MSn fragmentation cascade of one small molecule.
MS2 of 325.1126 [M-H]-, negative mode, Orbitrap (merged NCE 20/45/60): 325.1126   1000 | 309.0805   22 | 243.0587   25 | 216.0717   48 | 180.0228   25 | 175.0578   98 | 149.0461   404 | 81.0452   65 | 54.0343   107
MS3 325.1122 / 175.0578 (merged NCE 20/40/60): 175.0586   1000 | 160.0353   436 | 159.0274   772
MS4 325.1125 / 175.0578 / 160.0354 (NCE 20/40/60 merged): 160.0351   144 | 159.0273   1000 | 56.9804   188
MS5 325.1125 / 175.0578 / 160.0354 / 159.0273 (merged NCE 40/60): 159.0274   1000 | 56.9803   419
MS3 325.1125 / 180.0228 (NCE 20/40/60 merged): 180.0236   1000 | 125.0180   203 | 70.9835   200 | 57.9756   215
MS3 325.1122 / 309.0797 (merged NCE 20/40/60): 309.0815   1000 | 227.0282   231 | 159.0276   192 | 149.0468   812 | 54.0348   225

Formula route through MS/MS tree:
C17H17N4OS-, minus CH4 gives C16H13N4OS-
- Give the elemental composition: C17H18N4OS
- Tentative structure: CC(C)c1ccc(-c2csc(NC(=O)c3ccnn3C)n2)cc1
